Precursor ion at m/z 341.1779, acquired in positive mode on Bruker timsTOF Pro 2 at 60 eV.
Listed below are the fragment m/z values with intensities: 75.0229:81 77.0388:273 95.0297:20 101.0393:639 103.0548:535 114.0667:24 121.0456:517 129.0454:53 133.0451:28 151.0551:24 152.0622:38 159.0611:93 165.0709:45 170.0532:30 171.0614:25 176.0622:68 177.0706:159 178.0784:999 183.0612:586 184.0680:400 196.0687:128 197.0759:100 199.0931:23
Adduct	[M+H]+
Formula	C19H21FN4O
Groups	secondary amine, aniline nitrogen, benzene ring, aryl fluoride
Smiles	CN(C)c1noc(CNC(Cc2ccccc2)c2ccccc2F)n1
